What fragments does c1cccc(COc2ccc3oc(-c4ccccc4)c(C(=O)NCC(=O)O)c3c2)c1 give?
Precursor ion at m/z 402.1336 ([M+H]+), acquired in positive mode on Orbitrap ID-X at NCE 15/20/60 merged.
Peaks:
{"mz_values": [91.0542, 105.0335, 152.0622, 180.0571, 208.0520, 236.0469, 281.0963, 327.1015], "intensity_values": [23, 6, 7, 27, 30, 41, 2, 100], "ion": ["C7H7+", "C7H5O+", "", "C13H8O+", "C14H8O2+", "C15H8O3+", "C21H13O+", "C22H15O3+"]}
